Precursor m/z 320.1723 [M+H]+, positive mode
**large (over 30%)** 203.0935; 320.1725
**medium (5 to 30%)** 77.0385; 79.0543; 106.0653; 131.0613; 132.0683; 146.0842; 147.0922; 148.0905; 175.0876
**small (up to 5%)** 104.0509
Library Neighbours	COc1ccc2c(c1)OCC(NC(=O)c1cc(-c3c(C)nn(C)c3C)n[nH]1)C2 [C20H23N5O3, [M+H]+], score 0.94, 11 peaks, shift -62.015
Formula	C15H21N5O3
Groups	ester; amide; methoxy; pyrazole
Smiles	COC(=O)C(C)(C)NC(=O)c1cc(-c2c(C)nn(C)c2C)n[nH]1
Instrument	Bruker timsTOF Pro 2
Collision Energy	20/40/60 eV combined
Ccs	187.5
